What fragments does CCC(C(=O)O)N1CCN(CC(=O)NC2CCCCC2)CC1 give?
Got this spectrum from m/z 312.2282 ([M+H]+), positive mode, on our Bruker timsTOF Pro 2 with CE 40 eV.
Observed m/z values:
dominant (over 30%) at m/z 98.0844 [C5H10N2+],185.1294 [C9H17N2O2+].
intermediate (5 to 30%) at m/z 139.1240 [C8H15N2+],141.1396 [C8H17N2+],266.2239 [C15H28N3O+],97.0768 [C5H9N2+].
minor (up to 5%) at m/z 126.1157 [C7H14N2+],83.0614 [C4H7N2+],70.0660 [C4H8N+],142.0872 [C7H12NO2+],84.0813 [C5H10N+],114.0920 [C6H12NO+].
Collision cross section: 183.5
